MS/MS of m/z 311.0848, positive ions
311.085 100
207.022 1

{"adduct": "[M+H]+", "formula": "C17H14N2O2S", "groups": "benzene ring; thiazole", "smiles": "c1ccc2c(c1)CCN(c1nc3cc4c(cc3s1)OCO4)C2", "instrument": "Orbitrap ID-X", "collision_energy": "NCE 20%"}
